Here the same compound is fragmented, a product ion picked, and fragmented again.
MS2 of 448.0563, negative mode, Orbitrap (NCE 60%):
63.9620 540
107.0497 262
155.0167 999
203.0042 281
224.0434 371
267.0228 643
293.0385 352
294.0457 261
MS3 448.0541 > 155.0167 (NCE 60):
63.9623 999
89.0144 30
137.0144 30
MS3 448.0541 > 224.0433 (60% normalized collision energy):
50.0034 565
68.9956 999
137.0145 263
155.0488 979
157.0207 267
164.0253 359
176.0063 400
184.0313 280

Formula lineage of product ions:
C18H12F6N3O2S- -(C11H5F6N3)-> C7H7O2S-
C18H12F6N3O2S- -(C8H7F3O2S)-> C10H5F3N3-
- How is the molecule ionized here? [M-H]-
- Molecular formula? C18H13F6N3O2S
- Proper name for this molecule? Pyr10
- Annotated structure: Cc1ccc(S(=O)(=O)Nc2ccc(-n3nc(C(F)(F)F)cc3C(F)(F)F)cc2)cc1
